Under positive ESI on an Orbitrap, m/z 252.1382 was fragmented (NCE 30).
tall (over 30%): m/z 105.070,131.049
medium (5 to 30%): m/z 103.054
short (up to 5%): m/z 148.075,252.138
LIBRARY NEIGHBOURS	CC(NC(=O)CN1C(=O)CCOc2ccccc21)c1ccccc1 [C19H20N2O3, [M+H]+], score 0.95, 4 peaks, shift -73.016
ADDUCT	[M+H]+
FORMULA	C17H17NO
PRECURSOR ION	C17H18NO+
FRAGMENTS	131.049 C9H7O+, 105.070 C8H9+, 103.054 C8H7+
RDBE	10
SMILES	O=C(C=Cc1ccccc1)NCCc1ccccc1
NAME	N-Phenethylcinnamamide
REPORTED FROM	Acmella radicans, Spilanthes radicans, Clausena lansium, among others
